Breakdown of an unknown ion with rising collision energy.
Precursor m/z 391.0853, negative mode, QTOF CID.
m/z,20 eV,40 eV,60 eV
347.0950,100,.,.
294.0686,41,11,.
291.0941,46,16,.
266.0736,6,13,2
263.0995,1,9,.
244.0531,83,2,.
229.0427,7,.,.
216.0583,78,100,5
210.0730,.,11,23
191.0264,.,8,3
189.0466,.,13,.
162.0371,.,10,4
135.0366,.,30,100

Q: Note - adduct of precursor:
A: [M-H]-
Q: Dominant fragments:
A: 347.0950 C19H12FN4O2-; 294.0686 C16H9FN3O2-; 266.0736 C15H9FN3O-
Q: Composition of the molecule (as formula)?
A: C20H13FN4O4
Q: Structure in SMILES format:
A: O=C1CCC2(C(=O)O)N1c1ccc(F)cc1-c1nc(=O)c(-c3ccccc3)nn12
